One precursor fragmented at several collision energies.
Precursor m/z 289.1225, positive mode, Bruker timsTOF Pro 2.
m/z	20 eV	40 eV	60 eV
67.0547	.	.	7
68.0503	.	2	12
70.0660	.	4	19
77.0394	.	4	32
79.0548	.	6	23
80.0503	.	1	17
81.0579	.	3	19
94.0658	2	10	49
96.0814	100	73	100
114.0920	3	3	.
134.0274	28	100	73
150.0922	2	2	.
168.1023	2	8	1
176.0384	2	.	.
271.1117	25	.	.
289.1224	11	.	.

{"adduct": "[M+H]+", "fragments": "271.1117 C12H19N2O3S+; 134.0274 C4H8NO2S+; 96.0814 C6H10N+; 94.0658 C6H8N+; 81.0579 C5H7N+; 80.0503 C5H6N+; 79.0548 C6H7+; 77.0394 C6H5+", "formula": "C12H20N2O4S", "smiles": "O=C(CCN1CCCS1(=O)=O)N1CC(O)C2(CC2)C1"}
